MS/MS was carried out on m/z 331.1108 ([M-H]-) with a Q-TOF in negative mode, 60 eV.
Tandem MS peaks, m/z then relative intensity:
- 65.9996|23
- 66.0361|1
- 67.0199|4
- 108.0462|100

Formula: C17H17FN2O4
Precursor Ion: C17H16FN2O4-
Groups: carboxylic acid, amide, benzene ring, aryl fluoride
Smiles: CC(CC(=O)O)(NC(=O)c1cc(C2CC2)on1)c1cccc(F)c1
